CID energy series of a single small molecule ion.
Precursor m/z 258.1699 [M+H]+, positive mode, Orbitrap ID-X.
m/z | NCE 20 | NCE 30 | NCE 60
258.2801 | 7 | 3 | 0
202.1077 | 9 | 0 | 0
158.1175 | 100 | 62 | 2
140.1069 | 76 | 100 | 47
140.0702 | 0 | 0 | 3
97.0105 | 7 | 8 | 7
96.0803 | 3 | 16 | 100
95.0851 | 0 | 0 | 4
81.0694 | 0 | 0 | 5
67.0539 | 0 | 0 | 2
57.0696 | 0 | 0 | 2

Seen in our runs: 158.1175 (C8H16NO2+) tops the low-energy scan, 96.0803 (C6H10N+) tops the high-energy scan.
{"fragments": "158.1175 C8H16NO2+, 140.1069 C8H14NO+, 96.0803 C6H10N+", "formula": "C13H23NO4", "smiles": "CC(C)(C)OC(=O)N1CCCC(CCC(=O)O)C1"}
